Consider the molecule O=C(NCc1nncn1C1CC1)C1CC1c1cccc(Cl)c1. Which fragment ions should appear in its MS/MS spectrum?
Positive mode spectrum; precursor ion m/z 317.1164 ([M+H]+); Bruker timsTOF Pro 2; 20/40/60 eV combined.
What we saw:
ProductMz, norm. int., ion
110.072, 174, C5H8N3+
115.055, 228, C9H7+
116.062, 188, C9H8+
122.072, 107, C6H8N3+
126.047, 20, C10H6+
139.099, 999, C6H11N4+
143.050, 31, C10H7O+
144.058, 608, 
151.032, 32, C9H8Cl+
161.016, 39, C10H6Cl+
179.027, 82, C10H8ClO+
317.117, 278, C16H18ClN4O+
CCS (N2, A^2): 183.4
